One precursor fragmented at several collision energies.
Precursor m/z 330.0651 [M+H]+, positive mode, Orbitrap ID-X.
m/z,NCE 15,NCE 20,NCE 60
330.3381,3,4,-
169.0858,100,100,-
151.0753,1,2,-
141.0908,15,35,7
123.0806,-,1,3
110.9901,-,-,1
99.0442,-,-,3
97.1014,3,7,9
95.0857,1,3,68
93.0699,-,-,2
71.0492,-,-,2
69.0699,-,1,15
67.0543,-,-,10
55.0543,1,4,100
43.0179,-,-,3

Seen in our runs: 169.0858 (C9H13O3+) tops the low-energy scan, 55.0543 (C4H7+) tops the high-energy scan.
Formula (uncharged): C15H17Cl2NO3. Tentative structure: CC1CC(CC(C)C(=O)Nc2cc(Cl)ccc2Cl)C(=O)O1.
